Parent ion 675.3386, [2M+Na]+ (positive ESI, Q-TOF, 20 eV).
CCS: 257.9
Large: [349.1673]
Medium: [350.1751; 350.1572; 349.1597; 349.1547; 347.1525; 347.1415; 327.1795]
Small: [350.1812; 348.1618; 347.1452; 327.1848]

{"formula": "C18H22N4O2", "smiles": "C1COC(C(=O)NCc2nnc(C3CCC3)n2C)c2ccccc21"}
